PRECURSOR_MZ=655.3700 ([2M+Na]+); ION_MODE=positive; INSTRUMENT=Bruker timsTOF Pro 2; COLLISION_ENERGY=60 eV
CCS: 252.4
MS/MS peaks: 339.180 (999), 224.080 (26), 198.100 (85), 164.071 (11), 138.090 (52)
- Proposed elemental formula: C17H24N4O2
- Assigned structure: Cn1nc(CCNC(=O)NCCC2(O)CCC2)c2ccccc21
